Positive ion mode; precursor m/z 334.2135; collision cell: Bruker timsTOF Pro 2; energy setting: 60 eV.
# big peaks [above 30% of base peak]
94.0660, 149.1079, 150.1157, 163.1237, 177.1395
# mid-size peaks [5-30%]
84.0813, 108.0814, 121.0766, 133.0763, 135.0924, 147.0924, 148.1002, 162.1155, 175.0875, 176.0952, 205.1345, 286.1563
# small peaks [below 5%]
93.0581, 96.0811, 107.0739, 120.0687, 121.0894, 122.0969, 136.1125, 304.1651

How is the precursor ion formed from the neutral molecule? [M+H]+
Which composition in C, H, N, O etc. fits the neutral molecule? C18H27N3O3
Compound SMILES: CCC(C)c1nc(C)c(CC(=O)N2CCC(C)(C(=O)O)C2)c(C)n1
